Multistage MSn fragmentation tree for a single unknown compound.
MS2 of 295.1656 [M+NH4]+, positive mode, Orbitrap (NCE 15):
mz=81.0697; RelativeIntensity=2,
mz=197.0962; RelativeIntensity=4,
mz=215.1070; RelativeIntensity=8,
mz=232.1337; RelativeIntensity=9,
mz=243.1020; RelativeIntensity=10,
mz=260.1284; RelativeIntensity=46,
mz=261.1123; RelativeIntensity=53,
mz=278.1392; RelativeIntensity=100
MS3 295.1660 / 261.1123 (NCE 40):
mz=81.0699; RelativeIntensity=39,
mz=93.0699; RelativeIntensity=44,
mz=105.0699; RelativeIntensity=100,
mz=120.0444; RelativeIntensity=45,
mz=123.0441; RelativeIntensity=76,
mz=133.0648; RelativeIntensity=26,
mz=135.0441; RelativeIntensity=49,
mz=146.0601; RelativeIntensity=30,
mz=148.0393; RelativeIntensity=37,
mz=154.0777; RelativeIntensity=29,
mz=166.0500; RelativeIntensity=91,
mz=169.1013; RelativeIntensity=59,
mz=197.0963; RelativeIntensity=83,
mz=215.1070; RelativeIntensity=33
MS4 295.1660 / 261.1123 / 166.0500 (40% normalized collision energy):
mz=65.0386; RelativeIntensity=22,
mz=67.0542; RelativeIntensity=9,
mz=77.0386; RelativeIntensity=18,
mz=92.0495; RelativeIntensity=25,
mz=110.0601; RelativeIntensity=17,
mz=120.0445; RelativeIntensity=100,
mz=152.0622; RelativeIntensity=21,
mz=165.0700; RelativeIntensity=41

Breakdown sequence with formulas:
C15H23N2O4+, minus H6N2 gives C15H17O4+
So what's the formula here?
C15H19NO4
Compound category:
Terpene lactones
Compound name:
Pinthunamide
Structural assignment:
CC(=CC(=O)CC12C(=O)OC3(C)CCC1CC32)C(N)=O
